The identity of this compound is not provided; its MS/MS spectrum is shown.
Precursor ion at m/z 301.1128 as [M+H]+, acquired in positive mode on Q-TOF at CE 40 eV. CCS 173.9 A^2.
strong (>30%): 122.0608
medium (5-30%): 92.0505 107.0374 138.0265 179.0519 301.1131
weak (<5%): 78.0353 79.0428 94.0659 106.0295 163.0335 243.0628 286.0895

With [M+H]+ as the ion type, we get M = 301.1128 - 1.0073 = 300.1055.
Of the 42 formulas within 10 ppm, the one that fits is C15H16N4OS (+3.5 ppm, RDBE 10).
Annotated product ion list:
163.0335 C8H7N2S+, loss of C7H10N2O
122.0608 C7H8NO+, loss of C8H9N3S
106.0295 C6H4NO+, loss of C9H13N3S
92.0505 C6H6N+, loss of C9H11N3OS
78.0353 C5H4N+, loss of C10H13N3OS
Matched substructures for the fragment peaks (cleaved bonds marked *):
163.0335 *c1nc(C)nc2scc(C)c12
122.0608 *Cc1cncc(OC)c1
106.0295 *c1cncc(OC)c1
92.0505 *Cc1cncc(*)c1
Final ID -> COc1cncc(CNc2nc(C)nc3scc(C)c23)c1 | C15H16N4OS
